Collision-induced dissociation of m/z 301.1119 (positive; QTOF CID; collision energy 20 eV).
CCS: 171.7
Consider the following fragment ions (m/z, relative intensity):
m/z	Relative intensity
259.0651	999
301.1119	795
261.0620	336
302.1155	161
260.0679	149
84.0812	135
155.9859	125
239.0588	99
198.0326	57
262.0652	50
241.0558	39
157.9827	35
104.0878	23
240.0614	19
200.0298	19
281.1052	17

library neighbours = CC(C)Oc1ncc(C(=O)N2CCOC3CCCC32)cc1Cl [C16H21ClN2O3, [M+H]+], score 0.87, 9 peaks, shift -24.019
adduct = [M+H]+
formula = C14H18ClFN2O2
diagnostic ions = 84.0812 = tetrahydropyridinium (piperidine type)
smiles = CC(C)Oc1ncc(C(=O)N2CCCC(F)C2)cc1Cl
name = 3-chloro-5-(3-fluoropiperidine-1-carbonyl)-2-(propan-2-yloxy)pyridine
